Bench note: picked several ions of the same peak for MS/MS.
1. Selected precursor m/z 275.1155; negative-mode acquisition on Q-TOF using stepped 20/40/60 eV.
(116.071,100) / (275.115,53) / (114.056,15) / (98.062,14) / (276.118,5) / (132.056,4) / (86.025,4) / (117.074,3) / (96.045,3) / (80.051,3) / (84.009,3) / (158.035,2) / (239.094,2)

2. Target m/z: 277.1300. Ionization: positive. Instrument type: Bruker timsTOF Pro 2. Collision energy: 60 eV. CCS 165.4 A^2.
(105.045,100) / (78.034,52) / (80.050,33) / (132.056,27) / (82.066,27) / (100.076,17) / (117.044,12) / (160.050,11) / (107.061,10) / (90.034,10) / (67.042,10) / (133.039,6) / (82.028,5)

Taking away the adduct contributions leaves 276.1228 from 275.1155 as [M-H]-, 276.1227 from 277.1300 as [M+H]+.
1. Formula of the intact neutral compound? C13H16N4O3
2. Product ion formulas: from the [M-H]- precursor, 132.056 C7H6N3-; 116.071 C5H10NO2-; 114.056 C5H8NO2-; 98.062 C5H8NO-; 86.025 C3H4NO2-
3. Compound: 4-hydroxy-2-(hydroxymethyl)-N-{pyrazolo[1,5-a]pyridin-3-yl}pyrrolidine-1-carboxamide
4. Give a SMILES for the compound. O=C(Nc1cnn2ccccc12)N1CC(O)CC1CO
